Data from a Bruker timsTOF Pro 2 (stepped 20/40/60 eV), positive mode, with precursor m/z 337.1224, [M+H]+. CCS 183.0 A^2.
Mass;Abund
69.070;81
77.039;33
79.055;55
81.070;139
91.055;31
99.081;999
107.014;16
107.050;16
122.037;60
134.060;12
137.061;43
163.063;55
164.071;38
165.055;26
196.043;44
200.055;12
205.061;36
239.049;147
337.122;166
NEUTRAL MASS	336.1144
PRECURSOR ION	C16H21N2O4S+
FRAGMENTS	239.049 C10H11N2O3S+; 99.081 C6H11O+; 81.070 C6H9+
DIAGNOSTIC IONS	77.039 = phenyl
FORMULA	C16H20N2O4S
RDBE	8
GROUPS	methoxy, thioether, benzene ring
NAME	2-(3,5-dimethoxyphenyl)-5-{[(oxan-4-yl)methyl]sulfanyl}-1,3,4-oxadiazole
SMILES	COc1cc(OC)cc(-c2nnc(SCC3CCOCC3)o2)c1
